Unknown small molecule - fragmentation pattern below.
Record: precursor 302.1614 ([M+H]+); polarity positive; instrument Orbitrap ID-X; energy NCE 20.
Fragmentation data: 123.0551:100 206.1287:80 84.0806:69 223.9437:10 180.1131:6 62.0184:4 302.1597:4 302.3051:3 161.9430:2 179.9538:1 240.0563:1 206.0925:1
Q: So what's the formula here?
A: C15H19N5O2
Q: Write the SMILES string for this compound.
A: Cc1n[nH]c(C)c1C(=O)N1CCCC(Oc2cnccn2)C1
Q: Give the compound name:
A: (3,5-dimethyl-1H-pyrazol-4-yl)(3-(pyrazin-2-yloxy)piperidin-1-yl)methanone
